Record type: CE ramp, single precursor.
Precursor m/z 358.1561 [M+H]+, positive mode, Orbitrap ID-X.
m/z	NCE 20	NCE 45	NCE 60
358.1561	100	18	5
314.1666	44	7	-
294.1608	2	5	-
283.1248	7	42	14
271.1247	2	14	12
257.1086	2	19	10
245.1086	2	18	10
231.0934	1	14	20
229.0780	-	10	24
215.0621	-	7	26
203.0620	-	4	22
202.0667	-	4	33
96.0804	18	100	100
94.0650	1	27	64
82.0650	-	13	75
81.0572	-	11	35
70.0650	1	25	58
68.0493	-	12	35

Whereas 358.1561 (C19H21FN3O3+) is the most intense fragment under gentle conditions, 96.0804 (C6H10N+) prevails under harsh ones.
fragments: 314.1666 C18H21FN3O+, 283.1248 C17H16FN2O+, 271.1247 C16H16FN2O+, 257.1086 C15H14FN2O+, 245.1086 C14H14FN2O+, 231.0934 C13H12FN2O+, 229.0780 C13H10FN2O+, 215.0621 C12H8FN2O+
formula: C19H20FN3O3
class: Organoheterocyclic compounds > Quinolines and derivatives > Quinoline carboxylic acids
smiles: CN1CC2CC1CN2c1cc2c(cc1F)c(=O)c(C(=O)O)cn2C1CC1
name: Danofloxacin
